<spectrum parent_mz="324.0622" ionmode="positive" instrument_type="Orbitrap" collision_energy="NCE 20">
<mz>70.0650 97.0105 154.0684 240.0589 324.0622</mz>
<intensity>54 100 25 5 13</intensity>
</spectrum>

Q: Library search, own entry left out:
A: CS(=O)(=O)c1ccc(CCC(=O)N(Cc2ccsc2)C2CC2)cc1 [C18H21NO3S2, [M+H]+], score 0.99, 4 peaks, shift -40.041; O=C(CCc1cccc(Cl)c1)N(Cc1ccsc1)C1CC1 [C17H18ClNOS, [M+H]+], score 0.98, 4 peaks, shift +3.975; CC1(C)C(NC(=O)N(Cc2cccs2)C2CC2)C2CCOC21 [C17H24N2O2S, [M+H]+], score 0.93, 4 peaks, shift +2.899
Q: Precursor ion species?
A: [M+H]+
Q: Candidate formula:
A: C16H15ClFNOS
Q: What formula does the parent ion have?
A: C16H16ClFNOS+
Q: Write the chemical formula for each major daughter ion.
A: 240.0589 C12H12ClFNO+; 154.0684 C8H12NS+; 97.0105 C5H5S+; 70.0650 C4H8N+
Q: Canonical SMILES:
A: O=C(Cc1c(F)cccc1Cl)N(Cc1ccsc1)C1CC1
